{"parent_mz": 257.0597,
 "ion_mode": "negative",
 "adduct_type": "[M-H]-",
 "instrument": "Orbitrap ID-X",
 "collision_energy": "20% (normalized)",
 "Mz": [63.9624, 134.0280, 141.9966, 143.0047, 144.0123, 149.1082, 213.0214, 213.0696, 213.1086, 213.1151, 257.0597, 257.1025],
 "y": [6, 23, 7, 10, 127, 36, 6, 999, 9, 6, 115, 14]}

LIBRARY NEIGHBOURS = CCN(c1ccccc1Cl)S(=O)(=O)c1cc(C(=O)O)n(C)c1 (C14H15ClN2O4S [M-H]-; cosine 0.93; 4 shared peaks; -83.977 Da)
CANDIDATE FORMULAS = C13H11ClN4 (-1.0 ppm), C10H14N2O4S (-1.7 ppm), C11H15FN2S2 (+3.5 ppm), C10H11F5O2 (-3.7 ppm), C12H15ClO4 (+4.2 ppm); 16 CHNOPSFCl formulas within 5 ppm
FORMULA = C10H14N2O4S
GROUPS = carboxylic acid, sulfonamide, pyrrolidine
SMILES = Cn1cc(S(=O)(=O)N2CCCC2)cc1C(=O)O
